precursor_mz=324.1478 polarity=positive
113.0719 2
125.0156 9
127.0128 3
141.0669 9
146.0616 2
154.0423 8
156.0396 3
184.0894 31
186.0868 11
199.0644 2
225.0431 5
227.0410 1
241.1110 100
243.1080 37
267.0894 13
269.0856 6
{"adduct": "[M+H]+", "formula": "C16H22ClN3O2", "fragments": "267.0894 C13H16ClN2O2+, 241.1110 C12H18ClN2O+, 184.0894 C10H15ClN+", "groups": "amide, urea, benzene ring, aryl chloride", "smiles": "CC(C)N(Cc1cccc(Cl)c1)C(=O)CNC(=O)NC1CC1", "instrument": "Bruker timsTOF Pro 2", "collision_energy": "20 eV", "ccs": "174.8"}
